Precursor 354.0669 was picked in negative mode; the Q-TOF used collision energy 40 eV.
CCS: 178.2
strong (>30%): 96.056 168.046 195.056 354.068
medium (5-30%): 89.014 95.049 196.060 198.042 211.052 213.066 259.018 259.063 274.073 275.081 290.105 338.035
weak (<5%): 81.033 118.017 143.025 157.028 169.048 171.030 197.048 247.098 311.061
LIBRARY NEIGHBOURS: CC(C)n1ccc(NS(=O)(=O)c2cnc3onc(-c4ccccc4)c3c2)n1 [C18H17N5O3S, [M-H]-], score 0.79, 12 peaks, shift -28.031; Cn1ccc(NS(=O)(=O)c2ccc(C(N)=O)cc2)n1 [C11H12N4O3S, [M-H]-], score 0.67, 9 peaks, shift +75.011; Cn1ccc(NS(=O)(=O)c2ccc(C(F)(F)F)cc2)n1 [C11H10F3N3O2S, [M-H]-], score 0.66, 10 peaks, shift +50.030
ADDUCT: [M-H]-
CANDIDATE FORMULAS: C14H7F2N9O (0.0 ppm), C16H13N5O3S (+0.7 ppm), C15H17NO7S (+4.5 ppm), C10H15F2N5O5S (-5.7 ppm); 112 CHNOPSFCl formulas within 10 ppm
FORMULA: C16H13N5O3S
PRECURSOR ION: C16H12N5O3S-
GROUPS: sulfonamide, benzene ring, pyridine, pyrazole
SMILES: c1(-c2noc3ncc(S(=O)(=O)Nc4ccnn4C)cc23)ccccc1
NAME: N-(1-methyl-1H-pyrazol-5-yl)-3-phenyl-[1,2]oxazolo[5,4-b]pyridine-5-sulfonamide
